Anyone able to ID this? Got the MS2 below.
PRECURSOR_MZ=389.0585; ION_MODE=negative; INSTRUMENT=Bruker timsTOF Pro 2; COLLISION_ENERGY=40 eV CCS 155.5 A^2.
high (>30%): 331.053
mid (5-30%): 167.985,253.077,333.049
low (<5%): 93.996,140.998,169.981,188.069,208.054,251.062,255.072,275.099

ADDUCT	[M-H]-
FORMULA	C15H19ClN2O6S
SMILES	c1(Cl)cc(NC(=O)C2CCN(S(C)(=O)=O)CC2)ccc1OCC(=O)O
